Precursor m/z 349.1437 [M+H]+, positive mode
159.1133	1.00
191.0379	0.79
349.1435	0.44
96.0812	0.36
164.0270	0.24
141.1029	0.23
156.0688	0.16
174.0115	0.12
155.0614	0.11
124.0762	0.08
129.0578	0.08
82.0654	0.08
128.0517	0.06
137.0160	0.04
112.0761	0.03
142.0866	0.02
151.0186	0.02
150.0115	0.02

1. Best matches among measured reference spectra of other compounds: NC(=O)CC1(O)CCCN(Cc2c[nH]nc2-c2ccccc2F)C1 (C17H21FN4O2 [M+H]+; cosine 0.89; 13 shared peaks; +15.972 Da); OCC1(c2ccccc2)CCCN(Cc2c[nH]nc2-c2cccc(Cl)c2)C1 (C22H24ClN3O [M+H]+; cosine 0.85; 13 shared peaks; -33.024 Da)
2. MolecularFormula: C17H21ClN4O2
3. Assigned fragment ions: 191.0379 C10H8ClN2+; 159.1133 C7H15N2O2+; 156.0688 C10H8N2+; 141.1029 C7H13N2O+; 96.0812 C6H10N+
4. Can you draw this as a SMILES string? NC(=O)CC1(O)CCCN(Cc2c[nH]nc2-c2cccc(Cl)c2)C1
5. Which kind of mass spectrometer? Bruker timsTOF Pro 2
6. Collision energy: stepped 20/40/60 eV
7. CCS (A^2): 176.6
